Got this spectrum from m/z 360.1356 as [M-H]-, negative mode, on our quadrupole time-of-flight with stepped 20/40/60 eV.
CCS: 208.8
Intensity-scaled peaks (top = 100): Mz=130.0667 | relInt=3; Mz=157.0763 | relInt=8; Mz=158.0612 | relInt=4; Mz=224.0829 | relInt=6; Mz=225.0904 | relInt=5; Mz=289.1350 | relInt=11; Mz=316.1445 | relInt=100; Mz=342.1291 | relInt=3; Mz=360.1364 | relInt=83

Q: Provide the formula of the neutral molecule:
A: C21H19N3O3
Q: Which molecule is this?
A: 2-(1-benzyl-1H-pyrazole-4-carbonyl)-1,2,3,4-tetrahydroisoquinoline-3-carboxylic acid
Q: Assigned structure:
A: O=C(O)C1Cc2ccccc2CN1C(=O)c1cnn(Cc2ccccc2)c1
